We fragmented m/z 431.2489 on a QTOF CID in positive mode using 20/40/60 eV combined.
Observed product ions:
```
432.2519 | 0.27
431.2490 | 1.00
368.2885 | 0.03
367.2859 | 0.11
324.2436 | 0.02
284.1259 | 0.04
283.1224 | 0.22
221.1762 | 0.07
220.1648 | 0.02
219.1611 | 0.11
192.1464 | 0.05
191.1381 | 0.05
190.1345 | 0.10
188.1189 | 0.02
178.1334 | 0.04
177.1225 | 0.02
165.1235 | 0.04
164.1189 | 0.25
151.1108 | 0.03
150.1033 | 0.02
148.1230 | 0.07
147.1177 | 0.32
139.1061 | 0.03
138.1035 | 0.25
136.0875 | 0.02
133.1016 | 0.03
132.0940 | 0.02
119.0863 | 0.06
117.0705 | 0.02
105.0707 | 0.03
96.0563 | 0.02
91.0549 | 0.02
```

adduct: [M+H]+
neutral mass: 430.2402
precursor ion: C23H35N4O2S+
fragments: 164.1189 C9H14N3+; 147.1177 C11H15+; 138.1035 C7H12N3+
formula: C23H34N4O2S
rdbe: 9
groups: sulfonamide; benzene ring; piperidine
smiles: Cc1c(C)c(C)c(S(=O)(=O)N2CCCC(c3nnc4n3CCCCC4)C2)c(C)c1C
